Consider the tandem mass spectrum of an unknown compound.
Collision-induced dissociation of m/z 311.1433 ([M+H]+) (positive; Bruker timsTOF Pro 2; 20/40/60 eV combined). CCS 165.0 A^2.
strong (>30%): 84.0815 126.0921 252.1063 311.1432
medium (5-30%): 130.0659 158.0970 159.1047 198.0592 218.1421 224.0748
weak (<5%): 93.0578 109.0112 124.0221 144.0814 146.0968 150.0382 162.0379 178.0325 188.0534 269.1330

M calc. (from [M+H]+): 311.1433 - 1.0073 = 310.1360 Da
Accurate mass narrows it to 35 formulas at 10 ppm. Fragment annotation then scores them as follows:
C13H16F2N6O +2.1 ppm, 93%
C15H22N2O3S +2.9 ppm, 100%
C8H19FN8O2S +7.9 ppm, 99%
Top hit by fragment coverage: C15H22N2O3S [+2.9 ppm, RDBE 6]
With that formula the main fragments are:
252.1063 C13H18NO2S+, loss of C2H5NO
224.0748 C11H14NO2S+, loss of C4H9NO
218.1421 C13H18N2O+, loss of C2H5O2S
198.0592 C9H12NO2S+, loss of C6H11NO
159.1047 C11H13N+, loss of C4H10NO3S
158.0970 C11H12N+, loss of C4H11NO3S
130.0659 C9H8N+, loss of C6H15NO3S
126.0921 C7H12NO+, loss of C8H11NO2S
84.0815 C5H10N+, loss of C10H13NO3S; tetrahydropyridinium (piperidine type)
Parts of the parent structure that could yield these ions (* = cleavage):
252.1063 *C1CCCN(c2ccccc2S(=O)(=O)CC)C1
218.1421 *c1ccccc1N1CCCC(NC(C)=O)C1
159.1047 *c1ccccc1N1CCCC(*)C1
158.0970 *c1ccccc1N1CCCC(*)C1
Result: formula C15H22N2O3S, SMILES CCS(=O)(=O)c1ccccc1N1CCCC(NC(C)=O)C1
